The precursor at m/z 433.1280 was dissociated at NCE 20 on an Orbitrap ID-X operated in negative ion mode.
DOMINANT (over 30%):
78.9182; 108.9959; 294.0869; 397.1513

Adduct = [M+Cl]-
Neutral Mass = 398.1590
Formula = C20H22N4O5
Fragments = 397.1513 C20H21N4O5-
Rdbe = 12
Class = Depsides and depsidones
Smiles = CN(C)C(=O)COC(=O)Cc1ccc(OC(=O)c2ccc(N=C(N)N)cc2)cc1
Name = Camostat Mesilate
